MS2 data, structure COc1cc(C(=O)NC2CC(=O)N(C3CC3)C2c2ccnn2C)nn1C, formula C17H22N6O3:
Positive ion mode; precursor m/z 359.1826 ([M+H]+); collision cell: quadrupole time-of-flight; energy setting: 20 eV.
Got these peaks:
S (> 30 %) | 139.051 [C6H7N2O2+], 204.114 [C11H14N3O+], 302.126 [C14H16N5O3+]
M (5–30 %) | 156.077 [C6H10N3O2+], 176.119 [C10H14N3+], 274.130 [C13H16N5O2+], 276.146 [C13H18N5O2+], 277.131 [C13H17N4O3+], 341.173 [C17H21N6O2+], 359.183 [C17H23N6O3+]
W (≤ 5 %) | 237.098 [C10H13N4O3+], 256.120 [C13H14N5O+], 258.136 [C13H16N5O+], 284.115 [C14H14N5O2+]
